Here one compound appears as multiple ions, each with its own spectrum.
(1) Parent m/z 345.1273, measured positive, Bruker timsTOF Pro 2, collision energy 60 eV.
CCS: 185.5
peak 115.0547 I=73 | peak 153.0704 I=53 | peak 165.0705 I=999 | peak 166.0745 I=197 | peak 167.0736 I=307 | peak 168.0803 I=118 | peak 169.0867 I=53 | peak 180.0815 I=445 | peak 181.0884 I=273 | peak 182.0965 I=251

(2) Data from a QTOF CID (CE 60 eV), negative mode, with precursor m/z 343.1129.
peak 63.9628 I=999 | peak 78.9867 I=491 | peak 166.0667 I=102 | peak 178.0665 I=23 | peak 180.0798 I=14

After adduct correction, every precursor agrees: 344.1200 from 345.1273 as [M+H]+, 344.1202 from 343.1129 as [M-H]-.
FORMULA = C18H20N2O3S
FRAGMENTS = from the [M+H]+ precursor, 182.0965 C13H12N+, 180.0815 C13H10N+, 165.0705 C13H9+, 153.0704 C12H9+
SMILES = O=C(CNc1ccccc1-c1ccccc1)NC1CCS(=O)(=O)C1
NAME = 2-({[1,1'-biphenyl]-2-yl}amino)-N-(1,1-dioxo-1lambda6-thiolan-3-yl)acetamide
